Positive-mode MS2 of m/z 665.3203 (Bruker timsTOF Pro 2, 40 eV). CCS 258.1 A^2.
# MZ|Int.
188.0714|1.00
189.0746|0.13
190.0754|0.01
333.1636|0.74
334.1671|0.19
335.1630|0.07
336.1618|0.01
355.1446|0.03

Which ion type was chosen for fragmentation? [2M+H]+
Determine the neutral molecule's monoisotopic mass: 332.1558
Anyone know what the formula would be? C18H24N2O2S
Exercise: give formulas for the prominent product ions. 188.0714 C11H10NO2+
How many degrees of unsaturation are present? 8
Functional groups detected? amide; lactam; thioether; benzene ring
Candidate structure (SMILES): CC1(C)CCN(C(=O)c2ccc(N3CCCC3=O)cc2)CCS1
